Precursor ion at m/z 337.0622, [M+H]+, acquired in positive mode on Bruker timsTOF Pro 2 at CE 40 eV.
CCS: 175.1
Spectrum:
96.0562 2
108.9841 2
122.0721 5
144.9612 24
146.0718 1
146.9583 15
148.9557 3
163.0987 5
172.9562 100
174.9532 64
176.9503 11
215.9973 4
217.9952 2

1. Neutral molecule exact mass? 336.0545
2. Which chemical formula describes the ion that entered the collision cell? C15H15Cl2N4O+
3. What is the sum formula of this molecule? C15H14Cl2N4O
4. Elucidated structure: O=C(c1cc(Cl)cc(Cl)c1)N1CCN(c2ncccn2)CC1
